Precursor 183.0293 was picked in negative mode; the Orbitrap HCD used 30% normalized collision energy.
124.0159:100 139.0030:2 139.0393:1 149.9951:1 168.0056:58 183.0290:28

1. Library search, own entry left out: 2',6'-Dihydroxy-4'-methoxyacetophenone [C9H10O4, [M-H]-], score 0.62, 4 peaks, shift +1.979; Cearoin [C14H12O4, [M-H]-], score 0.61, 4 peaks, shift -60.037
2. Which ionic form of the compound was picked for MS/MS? [M-H]-
3. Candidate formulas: C6H10F2O2S (-2.1 ppm), C8H8O5 (-3.2 ppm), C9H9FOS (+4.1 ppm)
4. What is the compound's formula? C8H8O5
5. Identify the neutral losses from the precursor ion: CH3 (a methyl radical) to 168.0056
6. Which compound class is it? Benzenoids / Benzene and substituted derivatives
7. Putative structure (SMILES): COc1ccc(C(=O)O)c(O)c1O
8. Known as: 2,3-Dihydroxy-4-methoxybenzoic acid
